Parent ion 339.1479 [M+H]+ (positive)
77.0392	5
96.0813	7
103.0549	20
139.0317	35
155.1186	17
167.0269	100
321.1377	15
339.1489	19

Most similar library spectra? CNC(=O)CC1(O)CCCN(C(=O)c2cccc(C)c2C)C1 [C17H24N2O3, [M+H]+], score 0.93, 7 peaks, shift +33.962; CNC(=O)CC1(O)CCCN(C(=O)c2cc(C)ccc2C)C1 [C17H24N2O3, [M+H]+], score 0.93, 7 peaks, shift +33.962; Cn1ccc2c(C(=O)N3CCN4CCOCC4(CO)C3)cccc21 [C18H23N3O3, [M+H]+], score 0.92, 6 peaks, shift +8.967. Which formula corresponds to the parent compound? C17H23ClN2O3. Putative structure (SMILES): CNC(=O)CC1(O)CCCN(C(=O)c2cc(C)c(Cl)cc2C)C1. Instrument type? Bruker timsTOF Pro 2. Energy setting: 20/40/60 eV combined. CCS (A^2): 179.6.
